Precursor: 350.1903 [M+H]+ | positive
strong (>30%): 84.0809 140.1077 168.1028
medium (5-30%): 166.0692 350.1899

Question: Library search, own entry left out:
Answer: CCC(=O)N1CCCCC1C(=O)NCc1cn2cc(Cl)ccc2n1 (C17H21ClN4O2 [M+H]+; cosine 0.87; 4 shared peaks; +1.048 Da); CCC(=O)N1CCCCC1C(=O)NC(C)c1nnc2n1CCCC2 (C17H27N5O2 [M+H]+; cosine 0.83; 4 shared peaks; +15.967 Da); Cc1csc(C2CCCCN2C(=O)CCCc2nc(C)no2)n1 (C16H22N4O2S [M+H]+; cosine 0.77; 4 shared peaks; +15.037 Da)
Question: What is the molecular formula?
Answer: C18H27N3O2S
Question: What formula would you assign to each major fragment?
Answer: 168.1028 C9H14NO2+; 166.0692 C9H12NS+; 140.1077 C8H14NO+; 84.0809 C5H10N+
Question: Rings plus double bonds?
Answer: 7
Question: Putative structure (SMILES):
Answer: CCC(=O)N1CCCCC1C(=O)NC(C)c1nc2c(s1)CCCC2
Question: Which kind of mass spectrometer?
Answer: Bruker timsTOF Pro 2
Question: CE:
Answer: 20/40/60 eV combined
Question: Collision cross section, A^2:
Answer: 181.8
